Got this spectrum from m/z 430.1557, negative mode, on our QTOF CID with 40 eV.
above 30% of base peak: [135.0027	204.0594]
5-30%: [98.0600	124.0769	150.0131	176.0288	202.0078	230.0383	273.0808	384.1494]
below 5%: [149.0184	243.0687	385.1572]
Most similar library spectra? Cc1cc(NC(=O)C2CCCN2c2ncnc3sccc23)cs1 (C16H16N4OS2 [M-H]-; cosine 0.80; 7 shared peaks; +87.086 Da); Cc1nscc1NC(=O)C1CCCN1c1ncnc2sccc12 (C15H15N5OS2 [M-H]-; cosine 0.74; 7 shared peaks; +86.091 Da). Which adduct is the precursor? [M+HCOO]-. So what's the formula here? C19H23N5O2S. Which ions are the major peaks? 204.0594 C10H10N3S-, 176.0288 C8H6N3S-, 135.0027 C6H3N2S-. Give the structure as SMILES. C1(NC(=O)C2CCC2)CN(C(=O)C2CCCN2c2ncnc3sccc23)C1.
